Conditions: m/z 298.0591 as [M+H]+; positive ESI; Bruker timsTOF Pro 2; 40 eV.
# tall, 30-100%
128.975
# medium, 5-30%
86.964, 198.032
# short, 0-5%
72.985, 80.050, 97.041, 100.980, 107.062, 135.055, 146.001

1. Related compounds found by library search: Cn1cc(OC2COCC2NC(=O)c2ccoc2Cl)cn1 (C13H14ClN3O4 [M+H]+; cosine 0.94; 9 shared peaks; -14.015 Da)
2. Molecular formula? C12H12ClN3O4
3. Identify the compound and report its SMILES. O=C(NC1COCC1Oc1cn[nH]c1)c1ccoc1Cl
4. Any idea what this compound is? 2-chloro-N-[(3S,4S)-4-(1H-pyrazol-4-yloxy)oxolan-3-yl]furan-3-carboxamide
